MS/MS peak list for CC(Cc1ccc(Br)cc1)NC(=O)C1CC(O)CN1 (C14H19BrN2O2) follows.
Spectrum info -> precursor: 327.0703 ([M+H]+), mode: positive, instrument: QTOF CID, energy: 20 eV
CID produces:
327.0707:100 86.0611:71 214.0234:42 196.9967:15 309.0597:3 168.9655:2
